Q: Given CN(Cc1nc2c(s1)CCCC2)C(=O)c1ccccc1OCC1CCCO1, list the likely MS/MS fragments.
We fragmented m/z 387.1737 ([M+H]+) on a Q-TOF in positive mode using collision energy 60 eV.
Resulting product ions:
moderate, 5 to 30%: 159.045, 135.045, 131.050, 123.045, 121.029, 111.026, 107.049, 95.049, 91.055, 77.039. major, over 30%: 152.053, 83.049.
CCS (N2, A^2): 187.8
